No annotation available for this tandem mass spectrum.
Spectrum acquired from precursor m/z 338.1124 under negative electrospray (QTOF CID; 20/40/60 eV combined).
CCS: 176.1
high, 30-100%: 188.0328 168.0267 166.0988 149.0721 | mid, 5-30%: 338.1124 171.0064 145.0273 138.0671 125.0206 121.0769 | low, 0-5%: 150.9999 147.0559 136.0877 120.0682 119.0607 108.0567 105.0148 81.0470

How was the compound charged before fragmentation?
[M-H]-
exact_mass_neutral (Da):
339.1195
Precursor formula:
C16H15F3N3O2-
Main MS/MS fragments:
188.0328 C8H5F3NO-, 171.0064 C8H2F3O-, 168.0267 C8H4F2NO-, 166.0988 C8H12N3O-, 149.0721 C8H9N2O-, 145.0273 C7H4F3-, 138.0671 C6H8N3O-, 121.0769 C7H9N2-
How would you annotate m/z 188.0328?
C8H5F3NO-
Neutral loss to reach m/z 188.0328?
C8H10N2O
Formula:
C16H16F3N3O2
Anyone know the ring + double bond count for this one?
9
Notes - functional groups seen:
amide, benzene ring, imidazole, aryl fluoride
Structure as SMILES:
Cc1c[nH]c(C2(NC(=O)Cc3cc(F)c(F)cc3F)CCOC2)n1
